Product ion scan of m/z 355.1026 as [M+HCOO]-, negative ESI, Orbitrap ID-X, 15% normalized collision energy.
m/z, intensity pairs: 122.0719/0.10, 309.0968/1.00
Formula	C14H13F3N4O
Neutral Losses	CH2O2 (formic acid from the adduct) to 309.0968
Groups	urea, benzene ring, imidazole, trifluoromethyl
Name	N-[2-(TRIFLUOROMETHYL)PHENYL]-1H,4H,5H,6H,7H-IMIDAZO[4,5-C]PYRIDINE-5-CARBOXAMIDE
Smiles	O=C(Nc1ccccc1C(F)(F)F)N1CCc2nc[nH]c2C1
